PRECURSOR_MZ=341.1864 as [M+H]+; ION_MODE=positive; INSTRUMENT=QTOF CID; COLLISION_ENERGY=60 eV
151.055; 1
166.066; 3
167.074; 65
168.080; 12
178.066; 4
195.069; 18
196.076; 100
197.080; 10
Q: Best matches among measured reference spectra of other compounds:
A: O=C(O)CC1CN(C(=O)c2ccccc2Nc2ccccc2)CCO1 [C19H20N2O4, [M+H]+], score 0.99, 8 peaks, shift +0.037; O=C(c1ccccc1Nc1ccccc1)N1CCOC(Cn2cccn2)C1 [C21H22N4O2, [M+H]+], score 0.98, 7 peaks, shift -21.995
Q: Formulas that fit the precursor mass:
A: C20H24N2O3 (+1.3 ppm), C17H31ClF2S (-3.5 ppm), C16H28F3O2P (+3.6 ppm), C20H27ClF2 (+6.4 ppm); 42 CHNOPSFCl formulas within 10 ppm
Q: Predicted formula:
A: C20H24N2O3
Q: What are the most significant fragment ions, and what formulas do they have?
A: 196.076 C13H10NO+; 195.069 C13H9NO+; 167.074 C12H9N+
Q: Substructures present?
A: amide; alcohol; aniline nitrogen; benzene ring
Q: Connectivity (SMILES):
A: O=C(NCC1(CCO)CCOC1)c1ccccc1Nc1ccccc1
